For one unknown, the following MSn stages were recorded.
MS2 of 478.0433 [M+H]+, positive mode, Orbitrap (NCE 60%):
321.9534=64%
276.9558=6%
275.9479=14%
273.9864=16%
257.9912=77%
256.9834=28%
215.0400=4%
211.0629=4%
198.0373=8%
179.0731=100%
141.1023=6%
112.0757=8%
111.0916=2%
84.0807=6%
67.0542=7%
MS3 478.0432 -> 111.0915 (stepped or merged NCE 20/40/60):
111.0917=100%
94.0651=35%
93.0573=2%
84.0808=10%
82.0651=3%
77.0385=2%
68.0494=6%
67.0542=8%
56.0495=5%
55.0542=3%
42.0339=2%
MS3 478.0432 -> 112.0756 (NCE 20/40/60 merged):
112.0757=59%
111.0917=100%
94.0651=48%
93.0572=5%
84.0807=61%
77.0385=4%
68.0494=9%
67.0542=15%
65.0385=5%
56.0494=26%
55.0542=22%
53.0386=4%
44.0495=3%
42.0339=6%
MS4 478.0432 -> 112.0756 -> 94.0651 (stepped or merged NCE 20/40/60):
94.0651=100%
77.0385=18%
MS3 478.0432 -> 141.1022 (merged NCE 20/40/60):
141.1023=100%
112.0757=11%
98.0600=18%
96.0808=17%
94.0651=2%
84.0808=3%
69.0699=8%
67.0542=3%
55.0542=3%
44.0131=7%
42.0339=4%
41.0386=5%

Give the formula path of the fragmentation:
C20H21BrN3O4S+ -(C14H10BrNO4S)-> C6H11N2+
C20H21BrN3O4S+ -(C14H11BrN2O3S)-> C6H10NO+ -(H2O)-> C6H8N+
C20H21BrN3O4S+ -(C13H8BrNO3S)-> C7H13N2O+
Q: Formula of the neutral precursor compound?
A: C20H20BrN3O4S
Q: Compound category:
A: Organoheterocyclic compounds > Benzothiazines
Q: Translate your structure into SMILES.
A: NC(=O)C1CCN(C(=O)CN2c3ccc(Br)cc3-c3ccccc3S2(=O)=O)CC1
Q: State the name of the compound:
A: 1-[(9-BROMO-5,5-DIOXIDO-6H-DIBENZO[C,E][1,2]THIAZIN-6-YL)ACETYL]-4-PIPERIDINECARBOXAMIDE
